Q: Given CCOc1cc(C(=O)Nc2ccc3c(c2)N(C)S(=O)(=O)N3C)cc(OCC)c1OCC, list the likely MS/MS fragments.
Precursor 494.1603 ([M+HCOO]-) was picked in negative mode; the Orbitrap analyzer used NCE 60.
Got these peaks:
[146.0716, 0.05] "C8H8N3-",
[149.0473, 0.04],
[151.0392, 0.10],
[169.0497, 0.06],
[172.0509, 0.07],
[174.0664, 0.05] "C9H8N3O-",
[268.0719, 0.05],
[296.0668, 0.03],
[297.0745, 0.36],
[298.0824, 0.03],
[308.1031, 0.03],
[325.1059, 0.08],
[326.1135, 1.00],
[340.1293, 0.09],
[354.1451, 0.05] "C19H20N3O4-",
[355.1527, 0.04]
